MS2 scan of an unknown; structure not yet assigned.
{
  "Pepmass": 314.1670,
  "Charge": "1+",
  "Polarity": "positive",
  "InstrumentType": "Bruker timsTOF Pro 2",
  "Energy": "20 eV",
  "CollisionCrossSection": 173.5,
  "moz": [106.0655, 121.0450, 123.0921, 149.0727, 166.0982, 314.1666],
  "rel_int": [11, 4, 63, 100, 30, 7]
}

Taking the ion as [M+H]+, the neutral mass is 314.1670 - 1.0073 = 313.1597 Da.
Of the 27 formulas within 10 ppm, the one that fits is C18H20FN3O (+2.2 ppm, RDBE 10).
Given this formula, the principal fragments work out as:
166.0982 C8H12N3O+, loss of C10H9F
149.0727 C8H9N2O+, loss of C10H12FN
123.0921 C7H11N2+, loss of C11H10FNO
121.0450 C8H6F+, loss of C10H15N3O
106.0655 C7H8N+, loss of C11H13FN2O
Bond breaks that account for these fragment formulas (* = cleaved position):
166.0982 *NC(=O)NCCc1ccccn1
149.0727 *C(=O)NCCc1ccccn1
123.0921 *NCCc1ccccn1
106.0655 *CCc1ccccn1
The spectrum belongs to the C18H20FN3O compound O=C(NCCc1ccccn1)NC1(c2ccc(F)cc2)CCC1.
